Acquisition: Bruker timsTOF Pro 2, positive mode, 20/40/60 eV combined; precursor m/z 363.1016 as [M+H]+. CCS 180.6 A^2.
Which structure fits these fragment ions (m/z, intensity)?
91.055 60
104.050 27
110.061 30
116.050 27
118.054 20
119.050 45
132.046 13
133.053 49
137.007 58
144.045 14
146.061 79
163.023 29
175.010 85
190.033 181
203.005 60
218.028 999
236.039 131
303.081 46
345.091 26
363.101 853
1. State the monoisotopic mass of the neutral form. 362.0936
2. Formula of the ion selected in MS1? C17H19N2O5S+
3. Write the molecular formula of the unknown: C17H18N2O5S
4. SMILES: O=C(c1csc(-c2ccccc2OC)n1)N1CCOC(CC(=O)O)C1
